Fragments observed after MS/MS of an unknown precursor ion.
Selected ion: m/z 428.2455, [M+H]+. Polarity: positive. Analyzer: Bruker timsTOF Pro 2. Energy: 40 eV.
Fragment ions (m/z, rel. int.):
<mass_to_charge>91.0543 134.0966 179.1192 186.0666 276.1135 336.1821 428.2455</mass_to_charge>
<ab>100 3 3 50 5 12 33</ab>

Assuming [M+H]+, subtracting the adduct gives 428.2455 - 1.0073 = 427.2382 Da for the neutral.
68 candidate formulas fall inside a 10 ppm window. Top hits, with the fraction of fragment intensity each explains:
C23H30FN5O2 -0.3 ppm, 97%
C18H31ClFN9 +1.7 ppm, 100%
C26H29N5O +2.4 ppm, 98%
Tied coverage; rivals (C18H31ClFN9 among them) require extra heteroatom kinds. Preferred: C26H29N5O, +2.4 ppm, RDBE 15.
Assign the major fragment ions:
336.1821 C19H22N5O+, loss of toluene (C7H8)
276.1135 C17H14N3O+, loss of C9H16N2
186.0666 C10H8N3O+, loss of C16H22N2
179.1192 C10H15N2O+, loss of C16H15N3
91.0543 C7H7+, loss of C19H23N5O; benzyl/tropylium
Which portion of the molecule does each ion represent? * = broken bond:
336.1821 *N1CC2C3CCC(C2C1)N(C(=O)c1ccc(-c2nnc(C)[nH]2)cc1)C3
186.0666 *C(=O)c1ccc(-c2nnc(C)[nH]2)cc1
179.1192 *C(=O)N1CC2CCC1C1CN(*)CC21
91.0543 *Cc1ccccc1
The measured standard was 4-benzyl-8-[4-(5-methyl-4H-1,2,4-triazol-3-yl)benzoyl]-4,8-diazatricyclo[5.2.2.0,2,6]undecane (C26H29N5O), SMILES Cc1nnc(-c2ccc(C(=O)N3CC4CCC3C3CN(Cc5ccccc5)CC43)cc2)[nH]1.
